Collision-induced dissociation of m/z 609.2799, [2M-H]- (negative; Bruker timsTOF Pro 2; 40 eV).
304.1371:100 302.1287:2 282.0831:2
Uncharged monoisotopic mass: 305.1439
Write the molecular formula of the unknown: C14H21F2NO4
Which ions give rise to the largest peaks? 304.1371 C14H20F2NO4-
